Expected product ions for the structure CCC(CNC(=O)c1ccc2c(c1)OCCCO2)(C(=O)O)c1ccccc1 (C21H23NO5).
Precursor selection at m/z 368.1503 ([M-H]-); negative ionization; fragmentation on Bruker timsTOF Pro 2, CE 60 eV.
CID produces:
**++ (5-30%)** 77.041 91.019 108.021 119.048 121.031
**+++ (>30%)** 149.060 192.066
